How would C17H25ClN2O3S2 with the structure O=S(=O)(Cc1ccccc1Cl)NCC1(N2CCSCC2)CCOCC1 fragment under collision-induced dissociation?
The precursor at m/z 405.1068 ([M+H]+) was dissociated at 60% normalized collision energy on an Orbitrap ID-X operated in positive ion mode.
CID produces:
44.0493;3 [C2H6N+]  67.0539;2 [C5H7+]  76.0212;9 [C2H6NS+]  82.0648;3 [C5H8N+]  84.0803;2 [C5H10N+]  97.0644;5 [C6H9O+]  104.0525;38 [C4H10NS+]  125.0148;100 [C7H6Cl+]
